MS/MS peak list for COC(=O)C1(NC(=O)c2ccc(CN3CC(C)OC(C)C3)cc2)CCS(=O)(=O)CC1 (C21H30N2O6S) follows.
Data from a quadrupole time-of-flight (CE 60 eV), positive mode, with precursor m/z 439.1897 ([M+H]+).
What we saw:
204.1028	17	C12H14NO2+
183.1047	70
182.0969	13
144.0813	51	C10H10N+
134.0605	27	C8H8NO+
118.0419	77	C8H6O+
106.0657	100	C7H8N+
90.0471	31	C7H6+
Collision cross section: 203.4
